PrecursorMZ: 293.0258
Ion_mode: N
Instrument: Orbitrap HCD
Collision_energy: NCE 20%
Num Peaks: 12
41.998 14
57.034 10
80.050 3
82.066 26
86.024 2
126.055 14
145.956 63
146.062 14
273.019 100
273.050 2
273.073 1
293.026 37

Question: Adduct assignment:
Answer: [M-H]-
Question: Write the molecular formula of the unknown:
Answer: C11H13Cl2FN2O2
Question: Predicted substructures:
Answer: amide; alcohol; pyridine; aryl chloride
Question: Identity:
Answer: (R)-4,6-DICHLORO-N-(2-FLUORO-3-HYDROXY-3-METHYLBUTYL)NICOTINAMIDE
Question: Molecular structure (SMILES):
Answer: CC(C)(O)C(F)CNC(=O)c1cnc(Cl)cc1Cl
